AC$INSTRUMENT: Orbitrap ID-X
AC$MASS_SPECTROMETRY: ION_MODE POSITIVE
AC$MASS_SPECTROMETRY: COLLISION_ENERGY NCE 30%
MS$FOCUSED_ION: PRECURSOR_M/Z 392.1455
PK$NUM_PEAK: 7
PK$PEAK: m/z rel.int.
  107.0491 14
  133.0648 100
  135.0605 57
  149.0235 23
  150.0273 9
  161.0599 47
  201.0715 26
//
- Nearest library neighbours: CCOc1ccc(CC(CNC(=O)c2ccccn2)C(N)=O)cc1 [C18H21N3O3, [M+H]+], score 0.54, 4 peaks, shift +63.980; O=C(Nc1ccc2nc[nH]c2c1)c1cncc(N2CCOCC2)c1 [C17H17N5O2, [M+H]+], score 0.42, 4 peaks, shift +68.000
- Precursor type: [M+H-H2O]+
- Composition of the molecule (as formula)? C24H21F2NO3
- Exercise: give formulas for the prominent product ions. 201.0715 C13H10FO+, 161.0599 C10H9O2+, 135.0605 C9H8F+, 133.0648 C9H9O+, 107.0491 C7H7O+
- Structural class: Beta lactams
- Enter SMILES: O=C1C(CCC(O)c2ccc(F)cc2)C(c2ccc(O)cc2)N1c1ccc(F)cc1
- Title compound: Ezetimibe
